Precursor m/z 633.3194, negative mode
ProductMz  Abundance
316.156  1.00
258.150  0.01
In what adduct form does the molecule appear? [2M-H]-. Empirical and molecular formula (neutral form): C18H23NO4. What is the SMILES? CC=CCC1CCCN(C(=O)c2cccc(OCC(=O)O)c2)C1. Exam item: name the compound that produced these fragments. 2-{3-[3-(but-2-en-1-yl)piperidine-1-carbonyl]phenoxy}acetic acid. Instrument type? Bruker timsTOF Pro 2. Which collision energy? 20 eV. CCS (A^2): 243.2.
